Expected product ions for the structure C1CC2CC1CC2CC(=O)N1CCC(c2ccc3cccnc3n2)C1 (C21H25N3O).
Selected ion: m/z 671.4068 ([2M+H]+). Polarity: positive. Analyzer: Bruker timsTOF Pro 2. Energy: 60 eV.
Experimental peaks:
200.119  100 C12H14N3+
336.208  90 C21H26N3O+
171.093  26 C11H11N2+
318.197  10 C21H24N3+
169.077  6 C11H9N2+
109.102  3 C8H13+
201.103  2
Ion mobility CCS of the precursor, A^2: 252.8
